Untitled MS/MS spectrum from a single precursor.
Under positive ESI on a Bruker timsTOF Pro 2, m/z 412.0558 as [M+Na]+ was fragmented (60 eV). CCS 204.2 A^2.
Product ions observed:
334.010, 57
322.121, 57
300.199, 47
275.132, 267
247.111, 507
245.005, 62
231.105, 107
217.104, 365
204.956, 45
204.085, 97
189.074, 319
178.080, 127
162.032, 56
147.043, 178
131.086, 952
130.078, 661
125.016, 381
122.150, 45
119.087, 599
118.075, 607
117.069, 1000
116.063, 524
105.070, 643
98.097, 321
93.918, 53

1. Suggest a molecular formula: C18H16FN3O2S2
2. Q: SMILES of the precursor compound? Cc1cc(S(=O)(=O)Nc2nnc(C3(c4ccccc4)CC3)s2)ccc1F
